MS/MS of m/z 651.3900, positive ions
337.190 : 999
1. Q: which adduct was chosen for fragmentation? [2M+Na]+
2. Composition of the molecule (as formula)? C19H26N2O2
3. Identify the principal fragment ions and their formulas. 337.190 C19H26N2NaO2+
4. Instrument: Bruker timsTOF Pro 2
5. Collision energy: 60 eV
6. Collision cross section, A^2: 258.6
